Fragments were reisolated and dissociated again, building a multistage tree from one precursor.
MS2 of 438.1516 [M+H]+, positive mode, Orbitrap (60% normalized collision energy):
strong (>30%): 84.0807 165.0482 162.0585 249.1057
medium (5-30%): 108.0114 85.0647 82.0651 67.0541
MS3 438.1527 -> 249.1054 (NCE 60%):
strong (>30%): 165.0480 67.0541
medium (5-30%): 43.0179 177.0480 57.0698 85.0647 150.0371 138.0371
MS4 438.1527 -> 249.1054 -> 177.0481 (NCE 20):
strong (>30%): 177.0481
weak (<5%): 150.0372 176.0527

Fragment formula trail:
C20H28N3O4S2+ -(C7H11NO3S)-> C13H17N2OS+ -(C4H8O)-> C9H9N2S+
FORMULA: C20H27N3O4S2
SMILES: C1(C(=O)N(CC2CCCO2)c2nc3c(C)cccc3s2)CCN(S(C)(=O)=O)CC1
